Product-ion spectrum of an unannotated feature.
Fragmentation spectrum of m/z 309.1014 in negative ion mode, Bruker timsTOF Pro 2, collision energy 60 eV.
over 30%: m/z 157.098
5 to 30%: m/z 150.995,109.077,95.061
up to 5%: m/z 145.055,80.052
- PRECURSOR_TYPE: [M-H]-
- Give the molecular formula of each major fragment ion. 157.098 C7H13N2O2-, 150.995 C8H4ClO-, 109.077 C6H9N2-, 95.061 C5H7N2-, 80.052 C5H6N-
- What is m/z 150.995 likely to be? C8H4ClO-
- The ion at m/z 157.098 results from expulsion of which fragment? C8H5ClO
- Which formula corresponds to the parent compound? C15H19ClN2O3
- Present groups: carboxylic acid, amide, secondary amine, benzene ring, pyrrolidine, aryl chloride
- Suggested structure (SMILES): CC1(NCC(=O)O)CCN(C(=O)Cc2cccc(Cl)c2)C1
- Proposed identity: 2-({1-[2-(3-chlorophenyl)acetyl]-3-methylpyrrolidin-3-yl}amino)acetic acid
